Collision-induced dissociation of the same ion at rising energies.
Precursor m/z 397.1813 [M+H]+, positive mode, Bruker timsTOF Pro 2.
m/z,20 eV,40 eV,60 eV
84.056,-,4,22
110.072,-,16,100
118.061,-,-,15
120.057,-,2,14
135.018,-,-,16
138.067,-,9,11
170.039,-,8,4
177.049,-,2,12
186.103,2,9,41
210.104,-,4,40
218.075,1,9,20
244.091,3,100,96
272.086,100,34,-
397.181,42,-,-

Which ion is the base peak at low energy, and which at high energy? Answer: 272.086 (C14H14N3OS+) and 110.072 (C5H8N3+), respectively.
What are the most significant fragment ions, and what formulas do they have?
272.086 C14H14N3OS+, 244.091 C13H14N3S+, 218.075 C11H12N3S+, 186.103 C11H12N3+, 138.067 C6H8N3O+, 120.057 C6H6N3+, 110.072 C5H8N3+, 84.056 C3H6N3+
Provide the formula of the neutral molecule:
C20H24N6OS
What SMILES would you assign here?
CC(Sc1nc(C2CC2)n(-c2ccccc2)n1)C(=O)Nc1ccnn1C(C)C
